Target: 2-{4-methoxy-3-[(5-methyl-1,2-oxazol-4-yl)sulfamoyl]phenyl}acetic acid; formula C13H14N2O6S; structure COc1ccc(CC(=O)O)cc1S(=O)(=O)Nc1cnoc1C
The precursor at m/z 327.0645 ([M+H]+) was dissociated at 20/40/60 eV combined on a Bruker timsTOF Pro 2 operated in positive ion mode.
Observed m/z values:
+++ 30-100%	91.0555 [C7H7+] 181.0502 194.0818 229.0173 [C9H9O5S+]
++ 5-30%	77.0397 [C6H5+] 79.0553 [C6H7+] 89.0396 [C7H5+] 105.0344 [C7H5O+] 107.0501 [C7H7O+] 119.0500 [C8H7O+] 135.0449 [C8H7O2+] 137.0604 [C8H9O2+]
Ion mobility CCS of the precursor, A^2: 164.2
